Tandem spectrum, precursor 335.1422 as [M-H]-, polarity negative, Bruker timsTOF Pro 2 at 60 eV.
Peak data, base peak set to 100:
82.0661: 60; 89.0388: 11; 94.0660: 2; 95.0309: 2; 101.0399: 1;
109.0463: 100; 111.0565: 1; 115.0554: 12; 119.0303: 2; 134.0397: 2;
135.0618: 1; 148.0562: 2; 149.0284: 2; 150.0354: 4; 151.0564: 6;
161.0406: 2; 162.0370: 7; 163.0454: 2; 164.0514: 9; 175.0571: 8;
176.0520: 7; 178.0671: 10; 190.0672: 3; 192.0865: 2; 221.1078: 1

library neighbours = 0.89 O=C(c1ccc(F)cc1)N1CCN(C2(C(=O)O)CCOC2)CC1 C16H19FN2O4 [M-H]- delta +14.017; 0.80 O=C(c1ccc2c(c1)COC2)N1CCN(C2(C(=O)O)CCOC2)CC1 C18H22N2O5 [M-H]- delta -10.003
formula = C17H21FN2O4
fragments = 178.0671 C10H9FNO-, 164.0514 C9H7FNO-, 109.0463 C7H6F-, 89.0388 C7H5-, 82.0661 C5H8N-
rdbe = 8
groups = carboxylic acid, amide, tertiary amine, benzene ring, piperazine, aryl fluoride
smiles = O1CCC(C(=O)O)(N2CCN(C(=O)c3ccc(F)cc3C)CC2)C1
